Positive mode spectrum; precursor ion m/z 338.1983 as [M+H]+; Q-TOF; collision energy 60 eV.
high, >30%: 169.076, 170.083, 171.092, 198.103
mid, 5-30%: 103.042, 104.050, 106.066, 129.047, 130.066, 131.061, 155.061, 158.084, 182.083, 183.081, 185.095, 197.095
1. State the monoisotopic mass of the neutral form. 337.1903
2. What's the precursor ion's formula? C19H24N5O+
3. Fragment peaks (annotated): 198.103 C12H12N3+; 182.083 C12H10N2+; 171.092 C11H11N2+; 170.083 C11H10N2+; 169.076 C11H9N2+; 155.061 C10H7N2+; 104.050 C7H6N+; 103.042 C7H5N+
4. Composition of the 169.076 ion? C11H9N2+
5. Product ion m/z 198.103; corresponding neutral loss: C7H12N2O
6. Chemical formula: C19H23N5O
7. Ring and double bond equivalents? 11
8. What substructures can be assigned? amide; aniline nitrogen; nitrile; benzene ring; pyrimidine
9. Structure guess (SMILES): CCN(CC(C)C#N)C(=O)CNc1ccc(-c2nccc(C)n2)cc1
